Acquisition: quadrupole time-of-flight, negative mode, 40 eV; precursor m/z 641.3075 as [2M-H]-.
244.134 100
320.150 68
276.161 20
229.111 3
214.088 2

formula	C17H23NO5
precursor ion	C34H45N2O10-
smiles	COc1c(C)cc(C(=O)N2CC(OC)CC2CC(=O)O)cc1C
